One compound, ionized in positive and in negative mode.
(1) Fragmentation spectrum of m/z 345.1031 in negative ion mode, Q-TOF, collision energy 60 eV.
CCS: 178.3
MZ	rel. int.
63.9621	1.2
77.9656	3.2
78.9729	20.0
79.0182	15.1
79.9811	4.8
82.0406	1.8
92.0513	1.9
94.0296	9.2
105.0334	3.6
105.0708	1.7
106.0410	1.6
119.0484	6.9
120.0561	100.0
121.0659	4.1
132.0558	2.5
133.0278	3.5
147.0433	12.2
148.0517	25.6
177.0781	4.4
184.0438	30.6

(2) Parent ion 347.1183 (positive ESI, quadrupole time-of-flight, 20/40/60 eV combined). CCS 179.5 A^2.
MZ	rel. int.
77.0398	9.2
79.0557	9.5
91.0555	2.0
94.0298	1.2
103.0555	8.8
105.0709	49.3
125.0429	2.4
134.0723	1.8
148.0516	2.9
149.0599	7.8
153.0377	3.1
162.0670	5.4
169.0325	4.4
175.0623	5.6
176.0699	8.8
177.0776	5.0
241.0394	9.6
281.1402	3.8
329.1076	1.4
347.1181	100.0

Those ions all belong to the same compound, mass 346.1104 from 345.1031 as [M-H]-, 346.1110 from 347.1183 as [M+H]+.
- What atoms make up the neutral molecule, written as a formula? C16H18N4O3S
- What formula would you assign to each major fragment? from the [M+H]+ precursor, 175.0623 C8H7N4O+; 162.0670 C8H8N3O+; 105.0709 C8H9+; 103.0555 C8H7+; 77.0398 C6H5+
- Proposed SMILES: Cc1ccc(S(=O)(=O)NCCc2nnc(-c3ccco3)[nH]2)c(C)c1
